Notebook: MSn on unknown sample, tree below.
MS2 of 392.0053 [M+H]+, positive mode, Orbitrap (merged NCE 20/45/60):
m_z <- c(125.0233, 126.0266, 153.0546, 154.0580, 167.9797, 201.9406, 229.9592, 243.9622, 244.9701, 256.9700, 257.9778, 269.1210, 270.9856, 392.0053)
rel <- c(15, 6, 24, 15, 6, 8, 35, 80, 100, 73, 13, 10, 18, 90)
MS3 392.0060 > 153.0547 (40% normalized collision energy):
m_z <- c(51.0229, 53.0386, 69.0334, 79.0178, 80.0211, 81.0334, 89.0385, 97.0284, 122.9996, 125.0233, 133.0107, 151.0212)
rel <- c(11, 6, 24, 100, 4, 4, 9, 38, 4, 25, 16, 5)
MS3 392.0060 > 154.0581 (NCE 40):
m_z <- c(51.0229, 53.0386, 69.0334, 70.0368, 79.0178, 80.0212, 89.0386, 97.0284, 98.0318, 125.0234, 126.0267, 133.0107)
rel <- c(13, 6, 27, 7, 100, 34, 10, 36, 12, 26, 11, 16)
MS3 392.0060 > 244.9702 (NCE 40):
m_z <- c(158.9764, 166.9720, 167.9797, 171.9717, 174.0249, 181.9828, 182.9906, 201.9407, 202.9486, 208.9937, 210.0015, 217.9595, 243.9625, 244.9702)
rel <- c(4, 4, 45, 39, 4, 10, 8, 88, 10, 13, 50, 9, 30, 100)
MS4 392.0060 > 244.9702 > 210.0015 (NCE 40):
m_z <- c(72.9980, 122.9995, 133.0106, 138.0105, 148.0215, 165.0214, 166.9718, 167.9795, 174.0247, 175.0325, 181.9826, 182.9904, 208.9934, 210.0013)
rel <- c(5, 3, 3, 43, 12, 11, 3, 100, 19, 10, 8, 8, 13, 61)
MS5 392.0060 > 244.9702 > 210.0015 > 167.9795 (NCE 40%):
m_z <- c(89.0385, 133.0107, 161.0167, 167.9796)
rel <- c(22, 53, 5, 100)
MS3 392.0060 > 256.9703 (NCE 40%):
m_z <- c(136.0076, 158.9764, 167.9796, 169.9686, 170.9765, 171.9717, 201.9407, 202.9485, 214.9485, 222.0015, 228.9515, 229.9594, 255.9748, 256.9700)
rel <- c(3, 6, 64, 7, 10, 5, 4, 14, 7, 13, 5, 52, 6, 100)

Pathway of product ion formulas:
C14H16Cl2N3O2S2+ -(C5H9NO2S)-> C9H7Cl2N2S+ -(Cl)-> C9H7ClN2S+ -(CH2N2)-> C8H5ClS+
C14H16Cl2N3O2S2+ -(C4H9NO2S)-> C10H7Cl2N2S+
{"formula": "C14H15Cl2N3O2S2", "smiles": "CS(=O)(=O)N1CCN(c2nc(-c3ccc(Cl)cc3Cl)cs2)CC1"}
